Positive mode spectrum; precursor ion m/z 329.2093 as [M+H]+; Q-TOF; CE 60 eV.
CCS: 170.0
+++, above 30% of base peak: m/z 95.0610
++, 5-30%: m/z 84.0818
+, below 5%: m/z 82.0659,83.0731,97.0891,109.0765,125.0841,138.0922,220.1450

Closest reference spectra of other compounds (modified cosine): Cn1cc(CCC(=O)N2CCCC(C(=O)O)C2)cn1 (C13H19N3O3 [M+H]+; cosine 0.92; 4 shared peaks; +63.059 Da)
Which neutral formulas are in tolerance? C15H29N4O2P (-2.4 ppm), C17H24N6O (+2.6 ppm), C11H26F2N6O3 (-4.3 ppm), C9H28N8O3S (+4.6 ppm), C19H33ClS (+8.8 ppm); 25 CHNOPSFCl formulas within 10 ppm
Top-ranked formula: C17H24N6O
Report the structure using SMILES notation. C1CC1c1cn(CC2CCCN2C(=O)CCc2ccnn2C)nn1
